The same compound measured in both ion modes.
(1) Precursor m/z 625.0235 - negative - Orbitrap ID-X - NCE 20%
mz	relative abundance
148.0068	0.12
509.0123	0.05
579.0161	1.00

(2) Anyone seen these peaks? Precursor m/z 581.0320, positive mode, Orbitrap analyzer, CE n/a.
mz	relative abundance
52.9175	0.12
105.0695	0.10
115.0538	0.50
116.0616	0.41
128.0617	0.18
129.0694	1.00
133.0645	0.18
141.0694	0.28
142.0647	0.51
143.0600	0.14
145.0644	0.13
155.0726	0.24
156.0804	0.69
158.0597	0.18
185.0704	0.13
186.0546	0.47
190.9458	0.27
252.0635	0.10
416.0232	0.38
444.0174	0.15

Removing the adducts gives 580.0253 from 625.0235 as [M+HCOO]-, 580.0247 from 581.0320 as [M+H]+.
formula: C23H18Cl2F4N2O5S
fragments: from the [M+HCOO]- precursor, 579.0161 C23H17Cl2F4N2O5S-
name: Sarolaner
smiles: CS(=O)(=O)CC(=O)N1CC2(C1)OCc1cc(C3=NOC(c4cc(Cl)c(F)c(Cl)c4)(C(F)(F)F)C3)ccc12
